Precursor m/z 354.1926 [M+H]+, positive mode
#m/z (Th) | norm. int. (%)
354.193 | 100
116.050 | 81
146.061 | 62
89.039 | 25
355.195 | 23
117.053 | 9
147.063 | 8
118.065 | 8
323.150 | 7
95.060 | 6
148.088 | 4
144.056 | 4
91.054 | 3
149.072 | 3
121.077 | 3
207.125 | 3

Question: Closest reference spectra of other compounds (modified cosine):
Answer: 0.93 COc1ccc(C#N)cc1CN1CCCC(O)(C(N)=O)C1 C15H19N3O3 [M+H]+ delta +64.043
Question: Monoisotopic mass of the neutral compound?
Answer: 353.1852
Question: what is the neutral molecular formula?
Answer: C19H23N5O2
Question: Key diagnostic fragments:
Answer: 91.054 = benzyl/tropylium
Question: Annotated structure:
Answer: n1cc(C2CN(Cc3cc(C#N)ccc3OC)CC2C(=O)NC)cn1C
Question: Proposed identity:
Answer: (3R,4S)-1-[(5-cyano-2-methoxyphenyl)methyl]-N-methyl-4-(1-methyl-1H-pyrazol-4-yl)pyrrolidine-3-carboxamide
Question: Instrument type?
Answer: Bruker timsTOF Pro 2
Question: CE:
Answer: 20/40/60 eV combined
Question: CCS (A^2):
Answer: 191.0
